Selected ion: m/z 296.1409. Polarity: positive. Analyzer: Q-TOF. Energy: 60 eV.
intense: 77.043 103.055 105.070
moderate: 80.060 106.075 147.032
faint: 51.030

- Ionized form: [M+H]+
- Formula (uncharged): C17H17N3O2
- What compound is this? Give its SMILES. COc1ccccc1CCNc1nc2ccccc2c(=O)[nH]1
